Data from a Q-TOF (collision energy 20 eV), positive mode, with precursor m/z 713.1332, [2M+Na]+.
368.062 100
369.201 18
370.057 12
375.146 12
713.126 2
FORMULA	C15H15N5OS2
PRECURSOR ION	C30H30N10NaO2S4+
